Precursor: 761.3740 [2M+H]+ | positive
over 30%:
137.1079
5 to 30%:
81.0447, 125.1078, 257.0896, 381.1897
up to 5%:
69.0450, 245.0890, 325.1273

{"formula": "C19H23F3N4O", "fragments": "381.1897 C19H24F3N4O+; 257.0896 C12H12F3N2O+; 137.1079 C8H13N2+; 125.1078 C7H13N2+; 81.0447 C4H5N2+", "smiles": "CC(C)(C)n1cc(CNC2CCN(c3ccccc3C(F)(F)F)C2=O)cn1", "instrument": "Bruker timsTOF Pro 2", "collision_energy": "40 eV", "ccs": "266.3"}
